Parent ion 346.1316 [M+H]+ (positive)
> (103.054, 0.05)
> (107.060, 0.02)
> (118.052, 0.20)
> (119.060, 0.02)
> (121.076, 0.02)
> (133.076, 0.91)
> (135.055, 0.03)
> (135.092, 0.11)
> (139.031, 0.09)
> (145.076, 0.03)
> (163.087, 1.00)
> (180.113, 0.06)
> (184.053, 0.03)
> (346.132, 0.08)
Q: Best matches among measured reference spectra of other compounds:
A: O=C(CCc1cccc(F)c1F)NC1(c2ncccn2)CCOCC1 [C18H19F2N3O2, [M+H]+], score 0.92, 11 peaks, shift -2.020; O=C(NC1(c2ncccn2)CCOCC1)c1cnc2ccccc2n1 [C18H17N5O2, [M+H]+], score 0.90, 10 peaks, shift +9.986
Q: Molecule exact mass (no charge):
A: 345.1244
Q: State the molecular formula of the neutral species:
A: C18H20ClN3O2
Q: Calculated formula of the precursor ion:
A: C18H21ClN3O2+
Q: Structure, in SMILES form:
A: O=C(CCc1cccc(Cl)c1)NC1(c2ncccn2)CCOCC1
Q: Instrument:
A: Orbitrap ID-X
Q: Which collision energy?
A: stepped or merged NCE 20/30/60
